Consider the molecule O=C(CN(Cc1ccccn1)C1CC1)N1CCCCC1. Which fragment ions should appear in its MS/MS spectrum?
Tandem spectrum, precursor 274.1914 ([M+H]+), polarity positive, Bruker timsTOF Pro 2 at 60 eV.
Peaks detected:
80.050 39 C5H6N+, 92.050 1000 C6H6N+, 93.058 86 C6H7N+, 103.055 39, 106.067 51 C7H8N+, 117.059 108 C8H7N+, 118.066 92 C8H8N+, 119.061 37 C7H7N2+, 120.081 47, 130.065 24 C9H8N+, 131.062 53 C8H7N2+, 132.082 110 C9H10N+, 161.109 35 C10H13N2+
